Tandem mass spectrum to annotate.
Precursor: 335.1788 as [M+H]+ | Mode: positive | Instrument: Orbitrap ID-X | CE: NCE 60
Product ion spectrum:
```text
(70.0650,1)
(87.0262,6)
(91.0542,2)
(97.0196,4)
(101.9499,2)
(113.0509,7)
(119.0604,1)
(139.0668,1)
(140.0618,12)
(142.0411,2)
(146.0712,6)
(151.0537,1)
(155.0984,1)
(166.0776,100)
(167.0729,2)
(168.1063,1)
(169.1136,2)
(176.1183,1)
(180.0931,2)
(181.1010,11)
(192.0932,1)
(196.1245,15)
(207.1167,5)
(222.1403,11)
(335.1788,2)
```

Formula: C16H20F2N6
Smiles: CC(C)(C)c1ncnc(N2CCN(c3ncncc3F)CC2)c1F
